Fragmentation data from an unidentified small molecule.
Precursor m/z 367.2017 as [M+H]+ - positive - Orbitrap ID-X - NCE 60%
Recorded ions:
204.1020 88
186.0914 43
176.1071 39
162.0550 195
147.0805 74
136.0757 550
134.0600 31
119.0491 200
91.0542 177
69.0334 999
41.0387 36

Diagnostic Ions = 91.0542 = benzyl/tropylium
Formula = C22H26N2O3
Smiles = CCC1Oc2cc(C(C)NCCc3ccc4c(c3)CCO4)ccc2NC1=O
